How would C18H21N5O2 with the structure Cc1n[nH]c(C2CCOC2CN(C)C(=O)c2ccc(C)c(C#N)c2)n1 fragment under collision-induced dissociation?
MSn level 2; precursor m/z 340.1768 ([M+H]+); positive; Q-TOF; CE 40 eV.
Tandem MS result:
peak(166.098, 42) / peak(148.088, 8) / peak(144.045, 100) / peak(138.103, 17) / peak(136.088, 43) / peak(124.087, 11)
peak(122.072, 8) / peak(116.050, 17)
Ion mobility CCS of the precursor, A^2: 189.4
